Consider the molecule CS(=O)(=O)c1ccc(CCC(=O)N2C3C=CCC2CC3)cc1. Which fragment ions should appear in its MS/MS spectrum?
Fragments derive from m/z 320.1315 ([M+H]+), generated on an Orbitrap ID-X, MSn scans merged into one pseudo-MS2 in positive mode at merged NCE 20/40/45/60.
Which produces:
320.132 100 C17H22NO3S+
228.069 6 C10H14NO3S+
183.047 8 C9H11O2S+
133.064 5 C9H9O+
121.065 6 C8H9O+
110.096 25 C7H12N+
104.062 4 C8H8+
103.054 2 C8H7+
95.049 20 C6H7O+
93.070 63 C7H9+
91.054 55 C7H7+
82.065 3 C5H8N+
77.038 18 C6H5+
68.049 2 C4H6N+
67.054 5 C5H7+
65.038 24 C5H5+
63.023 3 C5H3+
53.038 2 C4H5+
51.023 23 C4H3+
